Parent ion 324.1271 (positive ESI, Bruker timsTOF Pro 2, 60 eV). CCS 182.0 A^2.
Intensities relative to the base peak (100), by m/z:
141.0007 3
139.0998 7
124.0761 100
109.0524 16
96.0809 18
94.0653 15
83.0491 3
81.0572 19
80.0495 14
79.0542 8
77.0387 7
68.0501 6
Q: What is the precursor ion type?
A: [M+H]+
Q: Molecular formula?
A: C16H21NO4S
Q: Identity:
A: 5-tert-butyl-2-[(4-ethoxybenzenesulfonyl)methyl]-1,3-oxazole
Q: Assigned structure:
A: CCOc1ccc(S(=O)(=O)Cc2ncc(C(C)(C)C)o2)cc1
